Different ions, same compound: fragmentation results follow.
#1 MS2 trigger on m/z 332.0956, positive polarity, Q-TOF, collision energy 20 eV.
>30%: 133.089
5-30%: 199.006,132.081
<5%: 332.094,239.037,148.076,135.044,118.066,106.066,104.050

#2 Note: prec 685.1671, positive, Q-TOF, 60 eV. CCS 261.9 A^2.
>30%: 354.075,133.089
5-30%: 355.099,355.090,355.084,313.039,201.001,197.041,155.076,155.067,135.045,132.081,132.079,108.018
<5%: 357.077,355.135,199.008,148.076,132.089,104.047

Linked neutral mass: 331.0883 from 332.0956 as [M+H]+, 331.0889 from 685.1671 as [2M+Na]+
Question: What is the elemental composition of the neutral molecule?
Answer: C17H17NO4S
Question: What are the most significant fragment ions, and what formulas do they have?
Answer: from the [2M+Na]+ precursor, 135.045 C8H7O2+, 133.089 C9H11N+, 132.081 C9H10N+
Question: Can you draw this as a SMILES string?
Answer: C=CCN(c1ccccc1)S(=O)(=O)c1ccc2c(c1)OCCO2
Question: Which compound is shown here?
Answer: N-phenyl-N-(prop-2-en-1-yl)-2,3-dihydro-1,4-benzodioxine-6-sulfonamide
